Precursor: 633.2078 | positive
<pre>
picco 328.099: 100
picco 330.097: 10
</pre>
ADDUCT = [2M+Na]+
FORMULA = C16H19NO3S
FRAGMENTS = 328.099 C16H19NNaO3S+
INSTRUMENT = Bruker timsTOF Pro 2
COLLISION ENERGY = 20/40/60 eV combined
CCS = 250.2
